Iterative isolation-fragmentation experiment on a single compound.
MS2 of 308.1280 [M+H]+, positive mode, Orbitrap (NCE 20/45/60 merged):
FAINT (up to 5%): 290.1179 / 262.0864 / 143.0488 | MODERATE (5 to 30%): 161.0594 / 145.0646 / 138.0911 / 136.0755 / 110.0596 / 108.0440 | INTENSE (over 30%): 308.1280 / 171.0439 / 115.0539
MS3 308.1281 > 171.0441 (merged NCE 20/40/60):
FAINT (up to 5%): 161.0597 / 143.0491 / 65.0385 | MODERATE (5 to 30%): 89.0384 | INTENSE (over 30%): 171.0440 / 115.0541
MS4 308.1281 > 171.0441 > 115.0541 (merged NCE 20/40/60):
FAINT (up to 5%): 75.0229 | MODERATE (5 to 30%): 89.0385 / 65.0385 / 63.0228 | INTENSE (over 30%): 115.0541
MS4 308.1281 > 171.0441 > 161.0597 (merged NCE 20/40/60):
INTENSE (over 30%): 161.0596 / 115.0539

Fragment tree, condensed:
C19H18NO3+ -(C8H11NO)-> C11H7O2+ -(C2O2)-> C9H7+
formula	C19H17NO3
smiles	CCOc1ccc(NC(=O)c2cc3ccccc3cc2O)cc1
